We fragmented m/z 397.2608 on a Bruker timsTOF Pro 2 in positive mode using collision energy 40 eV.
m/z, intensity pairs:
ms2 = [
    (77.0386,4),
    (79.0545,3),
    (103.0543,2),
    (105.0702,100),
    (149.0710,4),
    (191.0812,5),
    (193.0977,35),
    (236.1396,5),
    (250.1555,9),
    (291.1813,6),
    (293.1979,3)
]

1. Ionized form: [M+H]+
2. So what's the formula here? C23H32N4O2
3. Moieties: amide; tertiary amine; benzene ring; pyrazole
4. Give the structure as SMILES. O1C(C)Cc2c(C(=O)N3CCCN(Cc4ccccc4C)CC3)nn(C)c2C1C
